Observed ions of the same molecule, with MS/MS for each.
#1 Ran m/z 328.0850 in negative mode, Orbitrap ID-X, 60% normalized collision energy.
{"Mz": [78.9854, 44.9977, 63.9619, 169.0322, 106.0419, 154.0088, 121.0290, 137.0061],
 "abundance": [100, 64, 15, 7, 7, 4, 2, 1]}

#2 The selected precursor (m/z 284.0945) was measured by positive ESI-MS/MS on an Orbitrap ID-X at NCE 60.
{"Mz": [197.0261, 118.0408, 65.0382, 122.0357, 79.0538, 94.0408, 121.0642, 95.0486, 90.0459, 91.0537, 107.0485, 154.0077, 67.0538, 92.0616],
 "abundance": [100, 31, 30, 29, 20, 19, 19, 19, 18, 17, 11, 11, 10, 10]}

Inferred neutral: 283.0868 from 328.0850 as [M+HCOO]-; 283.0872 from 284.0945 as [M+H]+
Which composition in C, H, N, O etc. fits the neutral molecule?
C13H17NO4S
Top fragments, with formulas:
from the [M+H]+ precursor, 197.0261 C9H9O3S+; 121.0642 C8H9O+; 118.0408 C8H6O+; 91.0537 C7H7+; 90.0459 C7H6+
Top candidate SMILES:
C(=O)(NC1CCOC1)c1ccc(C)c(S(C)(=O)=O)c1
